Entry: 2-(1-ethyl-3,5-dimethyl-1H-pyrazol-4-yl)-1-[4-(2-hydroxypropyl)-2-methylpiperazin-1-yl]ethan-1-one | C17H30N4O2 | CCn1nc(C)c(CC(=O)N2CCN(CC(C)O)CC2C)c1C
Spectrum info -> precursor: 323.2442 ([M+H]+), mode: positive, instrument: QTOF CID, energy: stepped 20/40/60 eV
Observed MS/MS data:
**INTENSE, > 30 %** 109.0765,137.1079,323.2448
**MODERATE, 5–30 %** 141.1393,159.1500,165.1022
**FAINT, ≤ 5 %** 68.0501,84.0813,97.0763,98.0968,126.1156
CCS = 179.6
